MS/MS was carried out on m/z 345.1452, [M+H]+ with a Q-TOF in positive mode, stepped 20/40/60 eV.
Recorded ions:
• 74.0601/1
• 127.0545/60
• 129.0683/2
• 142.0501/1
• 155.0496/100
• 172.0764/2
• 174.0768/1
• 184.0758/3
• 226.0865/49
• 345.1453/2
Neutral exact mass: 344.1372
Report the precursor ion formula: C18H21N2O5+
For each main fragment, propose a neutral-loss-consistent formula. 226.0865 C14H12NO2+, 184.0758 C12H10NO+, 155.0496 C11H7O+, 127.0545 C10H7+
Identify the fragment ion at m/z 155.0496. C11H7O+
Seeing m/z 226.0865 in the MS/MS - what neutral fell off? C4H9NO3
Identify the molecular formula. C18H20N2O5
Count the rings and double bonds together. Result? 10
Which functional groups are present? carboxylic acid, amide, methoxy, benzene ring
SMILES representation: C(=O)(O)C(COC)NC(=O)CCNC(=O)c1ccc2ccccc2c1
